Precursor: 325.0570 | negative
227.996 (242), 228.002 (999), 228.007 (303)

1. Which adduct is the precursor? [M-H]-
2. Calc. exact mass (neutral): 326.0634
3. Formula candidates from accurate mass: C17H17Cl2FO (+0.7 ppm), C15H13ClF2N2O2 (+2.8 ppm), C10H16ClFN4O3S (+8.3 ppm), C13H15FN4OS2 (-8.8 ppm); 93 CHNOPSFCl formulas within 10 ppm
4. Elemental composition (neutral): C15H13ClF2N2O2
5. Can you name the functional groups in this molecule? amide; benzene ring; pyridine; aryl chloride
6. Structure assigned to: 2-{[6-chloro-2-(difluoromethyl)quinolin-4-yl]oxy}-N-cyclopropylacetamide
7. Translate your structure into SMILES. O=C(COc1cc(C(F)F)nc2ccc(Cl)cc12)NC1CC1
8. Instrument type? Bruker timsTOF Pro 2
9. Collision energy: 20 eV
10. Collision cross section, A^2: 183.2
